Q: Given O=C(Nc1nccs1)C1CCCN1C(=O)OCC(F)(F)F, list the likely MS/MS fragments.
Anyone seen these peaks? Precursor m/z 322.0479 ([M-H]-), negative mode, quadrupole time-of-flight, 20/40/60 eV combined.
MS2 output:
mz,intensity
68.996,6
99.004,9
124.981,2
136.014,3
136.051,8
166.008,2
179.028,16
194.003,60
194.039,17
222.034,100
